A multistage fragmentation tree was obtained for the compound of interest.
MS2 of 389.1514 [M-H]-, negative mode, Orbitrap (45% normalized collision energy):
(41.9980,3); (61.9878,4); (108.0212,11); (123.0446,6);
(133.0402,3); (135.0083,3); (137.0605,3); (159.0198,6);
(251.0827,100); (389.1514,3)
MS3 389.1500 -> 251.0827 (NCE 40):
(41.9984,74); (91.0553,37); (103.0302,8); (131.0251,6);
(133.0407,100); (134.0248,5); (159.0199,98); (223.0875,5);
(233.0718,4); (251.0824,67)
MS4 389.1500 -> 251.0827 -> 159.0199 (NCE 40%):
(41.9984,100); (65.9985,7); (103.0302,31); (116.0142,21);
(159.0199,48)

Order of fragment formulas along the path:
C23H21N2O4- -(C8H10O2)-> C15H11N2O2- -(C7H8)-> C8H3N2O2-
1. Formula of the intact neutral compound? C23H22N2O4
2. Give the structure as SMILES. C(=O)(Nc1cccc(NC(=O)c2ccccc2C)c1)c1c(OC)cccc1OC
3. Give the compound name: 2,6-dimethoxy-N-{3-[(2-methylbenzoyl)amino]phenyl}benzamide
